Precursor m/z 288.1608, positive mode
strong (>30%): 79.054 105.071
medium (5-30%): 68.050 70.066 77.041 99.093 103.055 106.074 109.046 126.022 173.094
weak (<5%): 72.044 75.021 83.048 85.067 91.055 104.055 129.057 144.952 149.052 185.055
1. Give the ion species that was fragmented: [M+H-H2O]+
2. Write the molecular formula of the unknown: C17H23NO4
3. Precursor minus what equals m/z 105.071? C9H13NO3
4. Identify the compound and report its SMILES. Cc1ccccc1CC(=O)N(CCC(=O)O)C1CCOCC1
5. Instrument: Bruker timsTOF Pro 2
6. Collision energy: 60 eV
7. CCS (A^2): 163.2
